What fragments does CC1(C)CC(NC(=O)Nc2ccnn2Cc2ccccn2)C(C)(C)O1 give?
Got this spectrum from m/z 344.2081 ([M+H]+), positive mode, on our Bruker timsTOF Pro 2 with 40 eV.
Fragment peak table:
     Ion m/z         RA %        label
======================================
     80.0508            5       C5H6N+
     92.0505           44       C6H6N+
     96.0564            4      C4H6N3+
    107.0614           11      C6H7N2+
    109.1020            2       C8H13+
    131.0613            6
    158.0722            7      C9H8N3+
    175.0986           15     C9H11N4+
    201.0776          100    C10H9N4O+
CCS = 187.8
